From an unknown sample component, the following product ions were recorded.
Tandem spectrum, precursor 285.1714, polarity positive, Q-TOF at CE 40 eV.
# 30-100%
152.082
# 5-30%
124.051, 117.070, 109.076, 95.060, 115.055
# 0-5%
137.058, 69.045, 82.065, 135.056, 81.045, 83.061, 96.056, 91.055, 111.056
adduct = [M+H]+
formula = C16H20N4O
smiles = CCc1nn(C)cc1NC(=O)NC1Cc2ccccc2C1
